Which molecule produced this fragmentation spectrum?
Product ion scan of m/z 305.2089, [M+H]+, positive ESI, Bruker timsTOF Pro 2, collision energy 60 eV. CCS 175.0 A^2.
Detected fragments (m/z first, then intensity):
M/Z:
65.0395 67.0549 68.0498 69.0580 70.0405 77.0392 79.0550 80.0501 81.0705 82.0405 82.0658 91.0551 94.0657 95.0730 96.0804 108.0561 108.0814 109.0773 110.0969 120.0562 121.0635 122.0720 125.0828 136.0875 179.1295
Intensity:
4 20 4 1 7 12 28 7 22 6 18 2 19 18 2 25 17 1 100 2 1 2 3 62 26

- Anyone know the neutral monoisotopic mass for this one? 304.2012
- Composition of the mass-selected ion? C15H25N6O+
- Fragmentation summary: 136.0875 C7H10N3+, 110.0969 C7H12N+, 79.0550 C6H7+
- Can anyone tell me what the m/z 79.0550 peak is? C6H7+
- Loss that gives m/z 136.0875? C8H15N3O
- Formula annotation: C15H24N6O
- How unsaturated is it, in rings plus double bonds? 7
- Structure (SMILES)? CC(C)Cc1noc(CN2CCCC(Cn3cncn3)C2)n1
